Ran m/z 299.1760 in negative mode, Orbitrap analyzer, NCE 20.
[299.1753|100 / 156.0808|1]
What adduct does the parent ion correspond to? [M-H]-. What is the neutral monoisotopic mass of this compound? 300.1838. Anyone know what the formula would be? C18H24N2O2. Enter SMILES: CC(C)OCCCN1C(=O)CCC1c1c[nH]c2ccccc12.
